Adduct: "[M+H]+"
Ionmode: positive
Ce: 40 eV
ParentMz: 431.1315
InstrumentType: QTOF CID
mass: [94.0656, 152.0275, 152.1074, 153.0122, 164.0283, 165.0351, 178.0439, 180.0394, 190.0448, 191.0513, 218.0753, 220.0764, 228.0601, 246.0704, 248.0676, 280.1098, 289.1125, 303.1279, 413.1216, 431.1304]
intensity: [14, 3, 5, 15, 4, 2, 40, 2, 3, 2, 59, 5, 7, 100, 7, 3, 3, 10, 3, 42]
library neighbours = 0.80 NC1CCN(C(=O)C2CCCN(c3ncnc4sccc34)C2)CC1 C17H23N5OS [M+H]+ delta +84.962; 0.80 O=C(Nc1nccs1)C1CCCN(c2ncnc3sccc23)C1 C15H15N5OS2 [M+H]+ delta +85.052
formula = C21H23ClN4O2S
smiles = CC(CNC(=O)C1CCCN(c2ncnc3sccc23)C1)Oc1ccc(Cl)cc1
